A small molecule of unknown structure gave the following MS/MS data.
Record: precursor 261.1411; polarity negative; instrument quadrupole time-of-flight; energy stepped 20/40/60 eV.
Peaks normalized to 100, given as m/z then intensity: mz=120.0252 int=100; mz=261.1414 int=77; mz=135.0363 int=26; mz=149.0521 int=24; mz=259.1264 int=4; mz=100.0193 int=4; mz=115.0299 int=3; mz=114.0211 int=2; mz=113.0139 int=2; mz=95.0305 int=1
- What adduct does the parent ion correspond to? [M-H]-
- Candidate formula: C15H19FN2O
- Annotated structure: N#Cc1c(F)cccc1NCC(O)C1CCCCC1
